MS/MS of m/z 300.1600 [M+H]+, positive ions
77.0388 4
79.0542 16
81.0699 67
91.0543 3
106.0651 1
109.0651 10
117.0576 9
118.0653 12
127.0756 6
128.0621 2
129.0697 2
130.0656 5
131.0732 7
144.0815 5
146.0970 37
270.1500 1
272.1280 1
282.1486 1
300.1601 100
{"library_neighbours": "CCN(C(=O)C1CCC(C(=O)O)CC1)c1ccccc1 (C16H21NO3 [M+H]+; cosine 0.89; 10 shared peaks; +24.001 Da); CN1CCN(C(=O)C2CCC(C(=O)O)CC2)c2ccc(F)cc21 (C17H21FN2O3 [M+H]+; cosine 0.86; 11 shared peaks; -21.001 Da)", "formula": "C18H21NO3", "fragments": "146.0970 C10H12N+, 118.0653 C8H8N+, 109.0651 C7H9O+, 81.0699 C6H9+, 79.0542 C6H7+", "smiles": "C1CC12CN(C(=O)C1CCC(C(=O)O)CC1)c1ccccc12", "name": "(1r,4r)-4-({1',2'-dihydrospiro[cyclopropane-1,3'-indol]-1'-yl}carbonyl)cyclohexane-1-carboxylic acid", "instrument": "Bruker timsTOF Pro 2", "collision_energy": "20/40/60 eV combined", "ccs": "175.0"}
